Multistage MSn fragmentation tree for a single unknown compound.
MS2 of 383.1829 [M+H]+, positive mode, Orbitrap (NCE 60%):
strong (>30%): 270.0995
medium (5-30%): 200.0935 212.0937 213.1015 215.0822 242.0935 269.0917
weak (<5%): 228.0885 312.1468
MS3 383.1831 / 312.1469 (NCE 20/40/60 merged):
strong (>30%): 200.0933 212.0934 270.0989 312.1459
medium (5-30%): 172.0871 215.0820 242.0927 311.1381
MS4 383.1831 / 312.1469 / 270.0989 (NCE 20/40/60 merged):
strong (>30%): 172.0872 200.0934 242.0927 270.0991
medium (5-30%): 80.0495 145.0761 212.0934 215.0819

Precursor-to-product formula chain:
C19H23N6O3+, minus C3H5NO gives C16H18N5O2+, minus C3H6 gives C13H12N5O2+
Give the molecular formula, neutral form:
C19H22N6O3
Class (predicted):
Phenol ethers
Compound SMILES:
CC(Oc1ccc2c(c1)OCCn1cc(-c3ncnn3C(C)C)nc1-2)C(N)=O
